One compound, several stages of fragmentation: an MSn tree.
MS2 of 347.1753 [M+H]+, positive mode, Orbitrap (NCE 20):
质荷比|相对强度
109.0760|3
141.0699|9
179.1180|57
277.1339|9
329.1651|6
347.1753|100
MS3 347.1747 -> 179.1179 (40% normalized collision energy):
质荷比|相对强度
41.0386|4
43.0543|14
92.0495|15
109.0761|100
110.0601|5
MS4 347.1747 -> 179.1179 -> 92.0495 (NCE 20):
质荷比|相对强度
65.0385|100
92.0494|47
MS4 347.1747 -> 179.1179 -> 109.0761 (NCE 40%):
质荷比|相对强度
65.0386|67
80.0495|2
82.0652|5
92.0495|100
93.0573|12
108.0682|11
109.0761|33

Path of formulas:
C22H23N2O2+ -(C12H8O)-> C10H15N2O+ -(C4H9NO)-> C6H6N+
C22H23N2O2+ -(C12H8O)-> C10H15N2O+ -(C4H6O)-> C6H9N2+
Which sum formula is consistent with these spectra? C22H22N2O2
Tentative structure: CC(C)C(=O)Nc1cccc(NC(=O)Cc2cccc3ccccc23)c1
